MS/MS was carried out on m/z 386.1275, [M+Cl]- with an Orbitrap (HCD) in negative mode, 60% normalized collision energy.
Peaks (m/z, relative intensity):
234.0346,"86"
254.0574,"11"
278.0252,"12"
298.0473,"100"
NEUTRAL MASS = 351.1583
FORMULA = C20H21N3O3
SMILES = Cn1c(=O)oc2ccc(CNC(=O)NCC3CC3c3ccccc3)cc21
